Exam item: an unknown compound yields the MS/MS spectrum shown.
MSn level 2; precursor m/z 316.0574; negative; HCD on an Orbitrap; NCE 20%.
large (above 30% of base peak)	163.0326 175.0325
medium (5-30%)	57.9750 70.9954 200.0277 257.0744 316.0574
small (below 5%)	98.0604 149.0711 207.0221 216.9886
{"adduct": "[M-H]-", "formula": "C15H15N3OS2", "smiles": "Cc1nc(-n2cccc2)sc1C(=O)NCCc1ccsc1"}
